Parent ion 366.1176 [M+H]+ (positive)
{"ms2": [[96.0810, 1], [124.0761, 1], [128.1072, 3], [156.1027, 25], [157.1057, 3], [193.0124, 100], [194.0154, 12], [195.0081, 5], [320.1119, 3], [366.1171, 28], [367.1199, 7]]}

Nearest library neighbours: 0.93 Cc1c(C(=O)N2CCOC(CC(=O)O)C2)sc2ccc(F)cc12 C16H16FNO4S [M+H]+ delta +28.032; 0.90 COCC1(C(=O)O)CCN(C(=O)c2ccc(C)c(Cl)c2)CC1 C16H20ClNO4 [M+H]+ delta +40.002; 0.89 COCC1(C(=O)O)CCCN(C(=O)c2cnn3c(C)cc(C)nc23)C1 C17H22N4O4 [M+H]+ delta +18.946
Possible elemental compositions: C18H20FNO4S (+1.7 ppm), C13H27Cl2FNO3P (+3.7 ppm), C12H19N3O10 (+9.0 ppm); 100 CHNOPSFCl formulas within 10 ppm
Best-fit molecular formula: C18H20FNO4S
What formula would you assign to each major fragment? 320.1119 C17H19FNO2S+; 193.0124 C10H6FOS+; 156.1027 C8H14NO2+
Proper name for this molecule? 1-(6-fluoro-3-methyl-1-benzothiophene-2-carbonyl)-4-(methoxymethyl)piperidine-4-carboxylic acid
Structure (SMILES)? COCC1(C(=O)O)CCN(C(=O)c2sc3cc(F)ccc3c2C)CC1
Instrument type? Bruker timsTOF Pro 2
CE: 20 eV
CCS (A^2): 184.5
